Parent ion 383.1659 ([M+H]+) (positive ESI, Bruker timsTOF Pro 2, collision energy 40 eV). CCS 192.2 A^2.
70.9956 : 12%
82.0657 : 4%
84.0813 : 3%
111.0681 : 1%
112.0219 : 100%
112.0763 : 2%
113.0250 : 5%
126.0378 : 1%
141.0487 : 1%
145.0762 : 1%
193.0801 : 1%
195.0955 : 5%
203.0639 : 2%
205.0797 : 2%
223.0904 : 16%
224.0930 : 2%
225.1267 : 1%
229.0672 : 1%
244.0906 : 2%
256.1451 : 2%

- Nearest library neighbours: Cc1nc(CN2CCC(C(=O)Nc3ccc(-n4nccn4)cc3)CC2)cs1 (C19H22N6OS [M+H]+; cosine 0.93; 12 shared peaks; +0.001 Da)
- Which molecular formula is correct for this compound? C19H22N6OS
- Structure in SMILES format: Cc1nc(CN2CCC(C(=O)Nc3cccc(-n4ccnn4)c3)CC2)cs1
